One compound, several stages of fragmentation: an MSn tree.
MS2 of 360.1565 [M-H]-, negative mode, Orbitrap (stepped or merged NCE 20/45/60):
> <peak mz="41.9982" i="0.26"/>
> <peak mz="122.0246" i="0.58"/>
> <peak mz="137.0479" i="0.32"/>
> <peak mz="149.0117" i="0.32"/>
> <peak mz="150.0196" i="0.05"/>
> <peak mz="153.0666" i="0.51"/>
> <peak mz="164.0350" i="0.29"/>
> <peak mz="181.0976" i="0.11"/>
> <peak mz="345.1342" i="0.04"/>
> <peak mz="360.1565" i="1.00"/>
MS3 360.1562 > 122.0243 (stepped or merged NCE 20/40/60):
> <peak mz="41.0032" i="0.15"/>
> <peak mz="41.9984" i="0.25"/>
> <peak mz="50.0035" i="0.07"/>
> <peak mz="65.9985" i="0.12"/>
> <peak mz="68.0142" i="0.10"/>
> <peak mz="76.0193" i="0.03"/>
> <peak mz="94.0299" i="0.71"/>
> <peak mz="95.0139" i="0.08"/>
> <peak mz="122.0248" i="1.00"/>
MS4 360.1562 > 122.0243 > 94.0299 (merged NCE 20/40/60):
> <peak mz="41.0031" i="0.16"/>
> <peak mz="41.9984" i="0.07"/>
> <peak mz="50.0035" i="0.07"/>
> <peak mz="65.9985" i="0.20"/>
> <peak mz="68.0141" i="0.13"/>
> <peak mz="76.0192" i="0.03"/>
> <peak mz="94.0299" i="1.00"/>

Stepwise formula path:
C18H22N3O5- -(C12H18N2O3)-> C6H4NO2- -(CO)-> C5H4NO-
Question: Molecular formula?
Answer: C18H23N3O5
Question: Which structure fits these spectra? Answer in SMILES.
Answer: COc1ccc(NC(=O)C(C)N2C(=O)NC3(CCCC3)C2=O)cc1OC
